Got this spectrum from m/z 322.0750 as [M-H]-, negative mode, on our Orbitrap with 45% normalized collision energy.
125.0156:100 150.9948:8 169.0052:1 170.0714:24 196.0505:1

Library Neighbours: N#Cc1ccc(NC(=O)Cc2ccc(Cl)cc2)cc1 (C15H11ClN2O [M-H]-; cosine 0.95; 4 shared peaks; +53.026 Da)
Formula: C18H14ClN3O
Smiles: c1cccc(-c2ncc(NC(=O)Cc3ccc(Cl)cc3)cn2)c1
